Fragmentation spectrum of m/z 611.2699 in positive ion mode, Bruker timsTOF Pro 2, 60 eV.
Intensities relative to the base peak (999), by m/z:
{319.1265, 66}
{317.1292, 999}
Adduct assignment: [2M+Na]+. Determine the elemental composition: C15H22N2O2S. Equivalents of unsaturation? 6.
